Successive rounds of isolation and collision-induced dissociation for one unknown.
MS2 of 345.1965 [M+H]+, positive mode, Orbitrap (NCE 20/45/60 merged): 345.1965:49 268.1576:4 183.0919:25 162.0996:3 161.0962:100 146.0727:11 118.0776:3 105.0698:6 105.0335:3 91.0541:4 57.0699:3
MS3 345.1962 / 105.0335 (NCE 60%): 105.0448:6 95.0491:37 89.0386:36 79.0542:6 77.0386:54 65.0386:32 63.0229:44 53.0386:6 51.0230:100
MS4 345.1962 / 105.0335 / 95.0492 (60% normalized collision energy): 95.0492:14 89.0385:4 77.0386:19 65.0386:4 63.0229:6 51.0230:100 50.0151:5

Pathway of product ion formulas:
C23H25N2O+, minus C16H20N2 gives C7H5O+
Q: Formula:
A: C23H24N2O
Q: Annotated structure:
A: CC(C)(C)c1ccc(C(=O)Nc2ccc(Nc3ccccc3)cc2)cc1
